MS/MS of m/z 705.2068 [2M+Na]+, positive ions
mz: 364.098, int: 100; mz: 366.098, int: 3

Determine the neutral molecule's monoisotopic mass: 341.1086
Molecular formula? C19H19NO3S
Instrument: Bruker timsTOF Pro 2
CE: 20/40/60 eV combined
CCS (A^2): 244.5
